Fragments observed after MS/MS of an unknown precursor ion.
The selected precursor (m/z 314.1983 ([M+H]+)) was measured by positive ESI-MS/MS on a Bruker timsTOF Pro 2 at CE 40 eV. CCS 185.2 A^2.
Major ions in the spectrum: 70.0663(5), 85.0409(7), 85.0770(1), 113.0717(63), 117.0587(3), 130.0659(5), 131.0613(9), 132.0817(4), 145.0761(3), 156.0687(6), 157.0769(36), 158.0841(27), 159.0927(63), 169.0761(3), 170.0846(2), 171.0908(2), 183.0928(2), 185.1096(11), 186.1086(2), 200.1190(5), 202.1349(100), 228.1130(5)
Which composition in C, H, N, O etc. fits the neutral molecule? C17H23N5O. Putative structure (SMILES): O=C(NC1CCNC1)N1CCN(c2cccc3[nH]ccc23)CC1.
